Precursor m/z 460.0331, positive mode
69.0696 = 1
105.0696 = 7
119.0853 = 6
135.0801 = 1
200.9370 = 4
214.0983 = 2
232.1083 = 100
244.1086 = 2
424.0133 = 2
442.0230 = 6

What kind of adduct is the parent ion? [M+H]+. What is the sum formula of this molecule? C20H18BrN3O3S. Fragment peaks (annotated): 442.0230 C20H17BrN3O2S+; 232.1083 C12H14N3O2+; 200.9370 C7H6BrS+; 105.0696 C8H9+. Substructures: carboxylic acid; amide; thioether; benzene ring; pyrazole; aryl bromide. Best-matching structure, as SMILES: O=C(CSc1ccc(Br)cc1)Nc1cn(CCc2ccccc2)nc1C(=O)O. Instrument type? Orbitrap ID-X. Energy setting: NCE 20%.
